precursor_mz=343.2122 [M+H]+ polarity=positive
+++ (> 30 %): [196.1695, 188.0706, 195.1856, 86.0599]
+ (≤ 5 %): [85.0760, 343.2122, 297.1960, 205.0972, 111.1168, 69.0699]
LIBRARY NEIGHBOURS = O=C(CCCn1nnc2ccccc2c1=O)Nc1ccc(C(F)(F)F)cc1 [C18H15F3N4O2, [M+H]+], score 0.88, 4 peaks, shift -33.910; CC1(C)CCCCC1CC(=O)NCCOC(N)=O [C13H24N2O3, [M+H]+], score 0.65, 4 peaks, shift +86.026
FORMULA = C19H26N4O2
SMILES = CC1CCCC(NC(=O)CCCn2nnc3ccccc3c2=O)C1C
INSTRUMENT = Orbitrap ID-X
COLLISION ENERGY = NCE 15%
